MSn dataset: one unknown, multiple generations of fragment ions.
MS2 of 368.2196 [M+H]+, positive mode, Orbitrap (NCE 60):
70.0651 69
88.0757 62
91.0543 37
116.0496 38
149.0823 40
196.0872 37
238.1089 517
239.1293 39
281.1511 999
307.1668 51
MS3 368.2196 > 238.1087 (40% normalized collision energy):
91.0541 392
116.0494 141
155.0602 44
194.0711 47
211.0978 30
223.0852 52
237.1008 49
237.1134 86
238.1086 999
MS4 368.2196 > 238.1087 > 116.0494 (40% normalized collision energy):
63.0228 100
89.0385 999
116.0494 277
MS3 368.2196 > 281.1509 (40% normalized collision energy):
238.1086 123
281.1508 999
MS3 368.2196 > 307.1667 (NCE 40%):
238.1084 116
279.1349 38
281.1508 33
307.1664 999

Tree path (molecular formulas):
C19H26N7O+ -(C6H14N2O)-> C13H12N5+
C19H26N7O+ -(C4H9NO)-> C15H17N6+
C19H26N7O+ -(C2H7NO)-> C17H19N6+
What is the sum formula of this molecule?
C19H25N7O
Connectivity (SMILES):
Cc1ccccc1Nc1nc(N2CCN(CCO)CC2)nc2c1cnn2C
